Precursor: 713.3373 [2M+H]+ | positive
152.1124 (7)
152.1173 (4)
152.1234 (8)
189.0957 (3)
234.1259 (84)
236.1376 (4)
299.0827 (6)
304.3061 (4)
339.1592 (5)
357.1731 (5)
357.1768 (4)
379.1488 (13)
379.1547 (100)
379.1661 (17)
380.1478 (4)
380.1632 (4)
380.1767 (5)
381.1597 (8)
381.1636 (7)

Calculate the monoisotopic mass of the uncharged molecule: 356.1649
State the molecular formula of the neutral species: C19H21FN4O2
Structure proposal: O=C(Nc1cc(C2CCCC2)[nH]n1)C1CC(=O)N(c2ccccc2F)C1
Instrument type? Bruker timsTOF Pro 2
Collision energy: 60 eV
